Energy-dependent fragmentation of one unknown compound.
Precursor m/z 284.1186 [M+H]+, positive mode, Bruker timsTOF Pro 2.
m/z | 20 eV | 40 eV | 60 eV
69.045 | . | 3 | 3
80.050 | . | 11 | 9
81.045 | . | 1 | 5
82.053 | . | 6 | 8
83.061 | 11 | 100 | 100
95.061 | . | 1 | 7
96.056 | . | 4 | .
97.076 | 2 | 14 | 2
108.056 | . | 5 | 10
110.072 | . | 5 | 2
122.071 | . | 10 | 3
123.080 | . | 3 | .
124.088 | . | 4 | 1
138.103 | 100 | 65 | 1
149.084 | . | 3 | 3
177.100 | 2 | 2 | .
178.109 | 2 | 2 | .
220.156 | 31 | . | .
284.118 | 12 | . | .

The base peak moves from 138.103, C7H12N3+, at the lowest energy to 83.061, C4H7N2+, at the highest.
Fragments: 138.103 C7H12N3+, 83.061 C4H7N2+
Formula: C11H17N5O2S
Smiles: c1(NS(=O)(=O)c2cn(C)cn2)cn(C)nc1C(C)C
Name: 1-methyl-N-[1-methyl-3-(propan-2-yl)-1H-pyrazol-4-yl]-1H-imidazole-4-sulfonamide
